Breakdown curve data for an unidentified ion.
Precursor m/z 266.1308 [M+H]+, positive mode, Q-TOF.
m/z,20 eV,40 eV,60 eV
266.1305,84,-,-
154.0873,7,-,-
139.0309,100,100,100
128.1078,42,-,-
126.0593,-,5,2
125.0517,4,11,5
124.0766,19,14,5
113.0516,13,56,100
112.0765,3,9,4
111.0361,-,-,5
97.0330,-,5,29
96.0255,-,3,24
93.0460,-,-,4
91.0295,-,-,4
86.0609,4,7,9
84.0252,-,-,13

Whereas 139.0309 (C6H4FN2O+) is the most intense fragment under gentle conditions, 113.0516 (C5H6FN2+) prevails under harsh ones.
{"fragments": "139.0309 C6H4FN2O+; 128.1078 C7H14NO+; 113.0516 C5H6FN2+; 97.0330 C5H4FN+; 96.0255 C5H3FN+", "formula": "C13H16FN3O2", "smiles": "O=C(Nc1ccncc1F)N1CCOCC1C1CC1", "name": "3-cyclopropyl-N-(3-fluoropyridin-4-yl)morpholine-4-carboxamide"}
